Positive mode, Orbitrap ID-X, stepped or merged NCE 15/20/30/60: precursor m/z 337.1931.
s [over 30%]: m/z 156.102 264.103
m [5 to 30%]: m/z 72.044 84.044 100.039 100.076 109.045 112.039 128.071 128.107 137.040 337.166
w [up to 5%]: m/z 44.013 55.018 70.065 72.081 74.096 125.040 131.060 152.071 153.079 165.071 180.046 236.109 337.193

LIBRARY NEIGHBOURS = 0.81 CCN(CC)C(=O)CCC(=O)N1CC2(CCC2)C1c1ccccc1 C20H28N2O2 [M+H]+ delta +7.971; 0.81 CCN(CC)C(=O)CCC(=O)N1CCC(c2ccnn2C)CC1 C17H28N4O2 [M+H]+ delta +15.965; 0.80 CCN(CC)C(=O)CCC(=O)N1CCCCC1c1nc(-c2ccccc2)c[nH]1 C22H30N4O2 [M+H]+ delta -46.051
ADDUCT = [M+H]+
NEUTRAL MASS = 336.1849
FORMULA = C18H25FN2O3
PRECURSOR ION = C18H26FN2O3+
FRAGMENTS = 264.103 C14H15FNO3+; 156.102 C8H14NO2+; 137.040 C8H6FO+; 128.107 C7H14NO+; 128.071 C6H10NO2+; 109.045 C7H6F+; 100.076 C5H10NO+; 72.044 C3H6NO+
SMILES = CCN(CC)C(=O)CCC(=O)N1CCC(Oc2cccc(F)c2)C1
